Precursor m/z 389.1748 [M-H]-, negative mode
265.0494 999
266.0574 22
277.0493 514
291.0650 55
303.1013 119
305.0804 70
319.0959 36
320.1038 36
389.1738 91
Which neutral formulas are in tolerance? C19H27N4O3P (0.0 ppm), C20H26F4O3 (+0.7 ppm), C19H35O2PS2 (+1.2 ppm), C25H26O4 (-2.6 ppm); 50 CHNOPSFCl formulas within 5 ppm. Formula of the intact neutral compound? C25H26O4. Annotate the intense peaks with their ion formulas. 305.0804 C19H13O4-; 303.1013 C20H15O3-; 265.0494 C16H9O4-. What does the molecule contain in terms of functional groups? phenol, benzene ring, prenyl. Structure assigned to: Corylifol A. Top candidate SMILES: C(Cc1cc(-c2coc3cc(O)ccc3c2=O)ccc1O)=C(C)CCC=C(C)C. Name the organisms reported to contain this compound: Cullen corylifolium. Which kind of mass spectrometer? Orbitrap ID-X. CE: NCE 45.
